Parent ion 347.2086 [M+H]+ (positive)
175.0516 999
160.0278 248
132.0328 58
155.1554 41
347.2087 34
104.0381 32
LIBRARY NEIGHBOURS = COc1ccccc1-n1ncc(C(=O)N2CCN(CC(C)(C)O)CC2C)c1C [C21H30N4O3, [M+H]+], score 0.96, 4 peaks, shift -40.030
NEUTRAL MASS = 346.2005
CANDIDATE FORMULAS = C18H26N4O3 (+2.4 ppm), C18H29ClF2N2 (+7.5 ppm), C15H27F5N2O (-8.8 ppm); 26 CHNOPSFCl formulas within 10 ppm
FORMULA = C18H26N4O3
FRAGMENTS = 175.0516 C9H7N2O2+, 160.0278 C8H4N2O2+, 132.0328 C7H4N2O+
GROUPS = amide, alcohol, methoxy, tertiary amine, pyridine, piperazine, pyrazole
NAME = 1-(4-{4-methoxypyrazolo[1,5-a]pyridine-3-carbonyl}-3-methylpiperazin-1-yl)-2-methylpropan-2-ol
SMILES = COc1cccn2ncc(C(=O)N3CCN(CC(C)(C)O)CC3C)c12
INSTRUMENT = Bruker timsTOF Pro 2
COLLISION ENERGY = 20/40/60 eV combined
CCS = 184.6
